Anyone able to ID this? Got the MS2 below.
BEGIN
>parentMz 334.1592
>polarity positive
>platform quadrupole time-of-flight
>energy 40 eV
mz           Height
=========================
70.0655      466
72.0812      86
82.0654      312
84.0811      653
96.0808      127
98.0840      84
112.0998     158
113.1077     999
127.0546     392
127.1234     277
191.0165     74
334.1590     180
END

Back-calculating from [M+H]+, 334.1592 - 1.0073 yields a neutral mass of 333.1519 Da.
A 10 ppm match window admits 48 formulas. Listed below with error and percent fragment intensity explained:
C15H17F2N7 +1.7 ppm, 100%
C8H25FN7O2PS +2.1 ppm, 100%
C17H23N3O2S +2.5 ppm, 100%
C9H19F4N7O2 -5.1 ppm, 98%
Explained-intensity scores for C17H23N3O2S and C15H17F2N7 are indistinguishable; the molecular formula is C17H23N3O2S (+2.5 ppm, RDBE 8).
Annotated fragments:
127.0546 C10H7+, loss of C7H17N3O2S
113.1077 C6H13N2+, loss of C11H11NO2S
84.0811 C5H10N+, loss of C12H14N2O2S
82.0654 C5H8N+, loss of C12H16N2O2S
70.0655 C4H8N+, loss of C13H16N2O2S
The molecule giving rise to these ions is CN1CCN(C)C(CNS(=O)(=O)c2cccc3ccccc23)C1 (C17H23N3O2S).
